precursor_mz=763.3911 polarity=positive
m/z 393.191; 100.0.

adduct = [2M+Na]+
formula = C20H26N4O3
fragments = 393.191 C20H26N4NaO3+
instrument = Bruker timsTOF Pro 2
collision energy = 40 eV
ccs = 276.7
